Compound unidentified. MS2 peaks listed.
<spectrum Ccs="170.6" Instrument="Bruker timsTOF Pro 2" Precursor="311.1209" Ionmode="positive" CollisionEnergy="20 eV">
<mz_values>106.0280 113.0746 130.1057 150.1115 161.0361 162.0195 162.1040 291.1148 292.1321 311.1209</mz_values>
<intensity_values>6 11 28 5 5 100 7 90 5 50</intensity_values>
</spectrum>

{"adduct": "[M+H]+", "neutral_mass": "310.1129", "precursor_ion": "C15H17F2N2O3+", "fragments": "291.1148 C15H16FN2O3+, 162.0195 C8H4NO3+, 113.0746 C7H10F+, 106.0280 C6H4NO+", "neutral_losses": "FH (hydrogen fluoride) to 291.1148", "formula": "C15H16F2N2O3", "rdbe": "8", "groups": "amide; benzene ring", "smiles": "O=C(NCC1CCC(F)(F)CC1)c1cccc2oc(=O)[nH]c12"}
